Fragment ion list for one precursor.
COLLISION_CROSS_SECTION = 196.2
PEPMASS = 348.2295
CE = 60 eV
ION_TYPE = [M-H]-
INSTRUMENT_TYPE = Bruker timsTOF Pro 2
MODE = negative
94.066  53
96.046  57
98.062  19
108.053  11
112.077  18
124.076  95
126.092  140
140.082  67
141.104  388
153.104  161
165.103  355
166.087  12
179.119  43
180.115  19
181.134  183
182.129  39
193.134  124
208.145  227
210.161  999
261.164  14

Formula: C19H31N3O3
Groups: amide; pyrrolidine
Smiles: CC(=O)NC(CC1CCC1)C(=O)NC1CCN(C(=O)CC2CCC2)C1
